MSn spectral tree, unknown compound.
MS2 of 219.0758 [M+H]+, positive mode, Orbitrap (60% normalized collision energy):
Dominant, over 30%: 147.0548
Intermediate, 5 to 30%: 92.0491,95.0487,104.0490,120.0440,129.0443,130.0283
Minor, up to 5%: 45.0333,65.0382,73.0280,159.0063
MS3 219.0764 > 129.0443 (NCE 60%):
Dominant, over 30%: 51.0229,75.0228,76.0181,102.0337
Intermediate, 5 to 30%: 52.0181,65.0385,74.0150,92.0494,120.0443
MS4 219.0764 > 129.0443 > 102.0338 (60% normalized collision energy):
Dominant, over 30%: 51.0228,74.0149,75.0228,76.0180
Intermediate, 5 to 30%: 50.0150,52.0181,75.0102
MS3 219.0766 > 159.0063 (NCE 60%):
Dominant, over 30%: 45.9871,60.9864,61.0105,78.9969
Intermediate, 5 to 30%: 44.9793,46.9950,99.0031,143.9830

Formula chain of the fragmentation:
C11H11N2O3+ -(C3H6O3)-> C8H5N2+ -(CHN)-> C7H4N+
1. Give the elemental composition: C11H10N2O3
2. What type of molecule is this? Organoheterocyclic compounds / Diazanaphthalenes
3. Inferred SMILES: O=C(O)CCn1cnc2ccccc2c1=O
